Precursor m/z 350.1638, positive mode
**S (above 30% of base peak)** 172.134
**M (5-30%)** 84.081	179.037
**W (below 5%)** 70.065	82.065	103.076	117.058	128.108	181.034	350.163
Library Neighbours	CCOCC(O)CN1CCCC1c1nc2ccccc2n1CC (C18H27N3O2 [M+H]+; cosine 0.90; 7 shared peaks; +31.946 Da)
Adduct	[M+H]+
Candidate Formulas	C18H24ClN3O2 (+2.3 ppm), C13H25Cl2N7 (+4.8 ppm), C13H24FN5O3S (-5.3 ppm), C13H24ClF4N3O (+6.1 ppm), C21H20FN3O (-7.2 ppm); 52 CHNOPSFCl formulas within 10 ppm
Formula	C18H24ClN3O2
Precursor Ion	C18H25ClN3O2+
Rdbe	8
Smiles	CCOCC(O)CN1CCCC1c1nc(-c2ccc(Cl)cc2)c[nH]1
Instrument	Bruker timsTOF Pro 2
Collision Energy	stepped 20/40/60 eV
Ccs	188.3
